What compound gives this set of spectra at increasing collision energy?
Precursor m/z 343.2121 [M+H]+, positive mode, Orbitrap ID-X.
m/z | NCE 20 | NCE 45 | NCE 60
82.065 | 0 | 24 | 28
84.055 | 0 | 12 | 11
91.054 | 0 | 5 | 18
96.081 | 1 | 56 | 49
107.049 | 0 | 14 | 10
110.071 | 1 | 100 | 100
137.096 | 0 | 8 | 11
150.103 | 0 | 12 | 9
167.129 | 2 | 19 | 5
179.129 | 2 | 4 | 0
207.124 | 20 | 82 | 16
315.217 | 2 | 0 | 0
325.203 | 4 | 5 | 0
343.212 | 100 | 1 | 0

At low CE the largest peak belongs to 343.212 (C19H27N4O2+); by high CE, 110.071 (C5H8N3+) is largest.
- Peak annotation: 207.124 C10H15N4O+, 167.129 C8H15N4+, 150.103 C8H12N3+, 137.096 C9H13O+, 110.071 C5H8N3+, 107.049 C7H7O+, 96.081 C6H10N+, 91.054 C7H7+
- Write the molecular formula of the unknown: C19H26N4O2
- Connectivity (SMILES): CC(C)c1cccc(OCC(=O)N2CCC(c3nncn3C)CC2)c1
- Library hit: 1-[4-(4-methyl-4H-1,2,4-triazol-3-yl)piperidin-1-yl]-2-[3-(propan-2-yl)phenoxy]ethan-1-one
